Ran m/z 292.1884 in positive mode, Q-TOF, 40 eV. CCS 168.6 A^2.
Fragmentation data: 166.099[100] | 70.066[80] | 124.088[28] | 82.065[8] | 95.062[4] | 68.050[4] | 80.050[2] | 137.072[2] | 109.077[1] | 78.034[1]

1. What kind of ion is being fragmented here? [M+H]+
2. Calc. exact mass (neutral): 291.1808
3. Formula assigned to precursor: C13H22N7O+
4. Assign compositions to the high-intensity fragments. 166.099 C8H12N3O+; 124.088 C6H10N3+; 70.066 C4H8N+
5. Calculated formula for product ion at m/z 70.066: C4H8N+
6. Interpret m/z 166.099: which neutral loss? C5H10N4
7. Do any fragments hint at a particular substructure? 70.066 = pyrrolinium (proline/pyrrolidine immonium)
8. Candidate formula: C13H21N7O
9. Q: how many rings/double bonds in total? 7
10. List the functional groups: tertiary amine, pyrrolidine
11. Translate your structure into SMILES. CCCCn1nnnc1CN1CCCC1c1noc(C)n1
